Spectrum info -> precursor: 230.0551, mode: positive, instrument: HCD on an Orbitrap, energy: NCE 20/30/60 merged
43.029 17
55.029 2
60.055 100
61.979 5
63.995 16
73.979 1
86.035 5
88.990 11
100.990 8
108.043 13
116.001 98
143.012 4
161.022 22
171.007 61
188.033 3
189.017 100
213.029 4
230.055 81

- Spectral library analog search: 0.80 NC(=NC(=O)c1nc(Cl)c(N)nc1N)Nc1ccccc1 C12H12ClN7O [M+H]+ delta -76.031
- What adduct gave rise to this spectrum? [M+H]+
- Possible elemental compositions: C6H8ClN7O (-0.3 ppm), C7H11F3NO2P (-0.6 ppm), C8H11ClF3NO (-1.3 ppm), C9H9F2N3S (-3.1 ppm), C11H10ClF2N (+3.7 ppm); 8 CHNOPSFCl formulas within 5 ppm
- Which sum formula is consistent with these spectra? C6H8ClN7O
- Top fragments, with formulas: 171.007 C5H4ClN4O+, 108.043 C4H4N4+, 86.035 C2H4N3O+, 60.055 CH6N3+, 43.029 CH3N2+
- Output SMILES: NC(N)=NC(=O)c1nc(Cl)c(N)nc1N
- Which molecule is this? Amiloride
